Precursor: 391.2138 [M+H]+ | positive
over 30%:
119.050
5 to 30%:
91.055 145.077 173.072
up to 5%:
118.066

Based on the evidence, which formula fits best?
C23H26N4O2
For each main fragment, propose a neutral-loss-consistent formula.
173.072 C10H9N2O+, 145.077 C9H9N2+, 119.050 C8H7O+, 91.055 C7H7+
Enter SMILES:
Cc1cccc(C(=O)NC2CCN(C(=O)c3cc(C#N)cc(N(C)C)c3)CC2)c1
Which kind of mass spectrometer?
Bruker timsTOF Pro 2
Energy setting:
40 eV
CCS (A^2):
203.9
